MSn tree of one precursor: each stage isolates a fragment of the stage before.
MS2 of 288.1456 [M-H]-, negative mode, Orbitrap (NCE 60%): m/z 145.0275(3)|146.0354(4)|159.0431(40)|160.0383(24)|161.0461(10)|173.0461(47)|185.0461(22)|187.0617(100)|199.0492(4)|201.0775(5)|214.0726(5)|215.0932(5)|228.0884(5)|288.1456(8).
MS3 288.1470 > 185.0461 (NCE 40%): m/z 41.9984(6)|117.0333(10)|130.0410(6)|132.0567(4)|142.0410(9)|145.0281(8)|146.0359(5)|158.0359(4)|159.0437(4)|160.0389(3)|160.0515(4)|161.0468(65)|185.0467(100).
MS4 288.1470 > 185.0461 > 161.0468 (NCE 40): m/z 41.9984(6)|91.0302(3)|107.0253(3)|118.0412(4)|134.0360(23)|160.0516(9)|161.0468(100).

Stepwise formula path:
C14H18N5O2- -(C5H13NO)-> C9H5N4O- -(C2)-> C7H5N4O-
Determine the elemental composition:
C14H19N5O2
Which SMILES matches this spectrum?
COCCN1CCN(c2nccc3c(=O)[nH]cnc23)CC1
